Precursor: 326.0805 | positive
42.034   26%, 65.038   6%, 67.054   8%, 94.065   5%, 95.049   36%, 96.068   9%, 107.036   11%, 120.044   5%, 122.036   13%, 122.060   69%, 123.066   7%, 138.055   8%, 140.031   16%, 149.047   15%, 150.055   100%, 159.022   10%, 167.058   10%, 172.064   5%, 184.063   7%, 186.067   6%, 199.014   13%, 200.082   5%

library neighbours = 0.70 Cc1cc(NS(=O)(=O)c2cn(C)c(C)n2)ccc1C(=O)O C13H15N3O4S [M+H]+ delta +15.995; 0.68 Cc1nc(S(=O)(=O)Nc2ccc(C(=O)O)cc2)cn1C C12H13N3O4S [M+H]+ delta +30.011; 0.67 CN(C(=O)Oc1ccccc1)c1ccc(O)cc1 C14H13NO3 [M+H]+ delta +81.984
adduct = [M+H]+
formula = C13H15N3O5S
fragments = 167.058 C8H9NO3+; 159.022 C5H7N2O2S+; 150.055 C8H8NO2+; 149.047 C8H7NO2+; 122.060 C7H8NO+; 122.036 C7H6O2+; 107.036 C6H5NO+; 95.049 C6H7O+
groups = carboxylic acid; methoxy; aniline nitrogen; sulfonamide; benzene ring; pyrazole
smiles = COc1ccc(C(=O)O)c(NS(=O)(=O)c2cn(C)nc2C)c1
instrument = Orbitrap ID-X
collision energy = NCE 60
